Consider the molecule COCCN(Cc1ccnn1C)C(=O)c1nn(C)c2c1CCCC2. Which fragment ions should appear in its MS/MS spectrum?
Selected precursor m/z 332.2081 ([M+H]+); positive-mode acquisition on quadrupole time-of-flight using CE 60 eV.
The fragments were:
(68.050) 0.033
(91.055) 0.024
(95.061) 1.000
(121.076) 0.029
(149.108) 0.051
(161.071) 0.037
(163.087) 0.161
Ion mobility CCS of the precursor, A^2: 185.2
